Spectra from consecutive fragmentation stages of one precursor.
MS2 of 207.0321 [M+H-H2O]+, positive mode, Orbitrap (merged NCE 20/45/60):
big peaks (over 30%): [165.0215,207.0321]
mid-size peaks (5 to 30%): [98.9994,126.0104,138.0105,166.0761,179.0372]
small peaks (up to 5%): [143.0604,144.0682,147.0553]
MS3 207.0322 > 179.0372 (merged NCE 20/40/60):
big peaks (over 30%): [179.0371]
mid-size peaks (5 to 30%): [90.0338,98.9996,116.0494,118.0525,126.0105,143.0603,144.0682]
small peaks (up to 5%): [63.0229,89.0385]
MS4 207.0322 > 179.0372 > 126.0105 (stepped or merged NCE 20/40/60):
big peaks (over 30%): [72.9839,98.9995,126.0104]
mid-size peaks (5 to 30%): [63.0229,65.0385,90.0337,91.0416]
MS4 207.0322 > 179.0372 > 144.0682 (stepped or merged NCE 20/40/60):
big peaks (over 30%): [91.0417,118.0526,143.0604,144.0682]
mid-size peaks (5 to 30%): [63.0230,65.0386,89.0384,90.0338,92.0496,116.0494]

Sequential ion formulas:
C10H8ClN2O+ -(CO)-> C9H8ClN2+ -(C3H3N)-> C6H5ClN+
C10H8ClN2O+ -(CO)-> C9H8ClN2+ -(Cl)-> C9H8N2+
Q: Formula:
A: C10H9ClN2O2
Q: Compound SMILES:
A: O=C(O)CCc1nc2c(Cl)cccc2[nH]1
